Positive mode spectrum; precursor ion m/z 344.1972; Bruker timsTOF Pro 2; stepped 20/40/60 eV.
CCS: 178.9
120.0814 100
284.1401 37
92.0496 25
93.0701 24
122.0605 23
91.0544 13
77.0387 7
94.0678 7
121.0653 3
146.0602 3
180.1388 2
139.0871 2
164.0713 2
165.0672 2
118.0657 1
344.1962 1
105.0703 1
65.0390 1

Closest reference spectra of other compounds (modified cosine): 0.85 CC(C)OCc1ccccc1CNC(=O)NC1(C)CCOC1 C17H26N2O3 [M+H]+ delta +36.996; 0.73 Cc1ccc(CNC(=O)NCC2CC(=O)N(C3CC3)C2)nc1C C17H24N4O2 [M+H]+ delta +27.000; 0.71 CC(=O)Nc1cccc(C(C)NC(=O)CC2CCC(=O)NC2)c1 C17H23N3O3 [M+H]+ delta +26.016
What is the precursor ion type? [M+H]+
Formulas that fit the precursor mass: C19H25N3O3 (+1.0 ppm), C14H28F3N3OS (-1.7 ppm), C12H22FN9O2 (+5.5 ppm), C10H30N7O2PS (-5.8 ppm), C15H21N9O (+8.8 ppm); 38 CHNOPSFCl formulas within 10 ppm
What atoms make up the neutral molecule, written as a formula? C19H25N3O3
Any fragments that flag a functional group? 91.0544 = benzyl/tropylium, 77.0387 = phenyl
Output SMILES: COc1ncccc1CNC(=O)NCc1ccccc1COC(C)C
